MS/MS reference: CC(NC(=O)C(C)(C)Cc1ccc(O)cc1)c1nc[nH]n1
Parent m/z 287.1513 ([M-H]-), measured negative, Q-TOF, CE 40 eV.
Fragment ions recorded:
mass	norm. int.	annotation
94.0411	100	C4H4N3-
86.0617	21	C4H8NO-
192.1024	11	C11H14NO2-
181.1094	11	C8H13N4O-
111.0672	4	C4H7N4-
106.0422	2
149.0971	2	C10H13O-
Collision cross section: 162.1
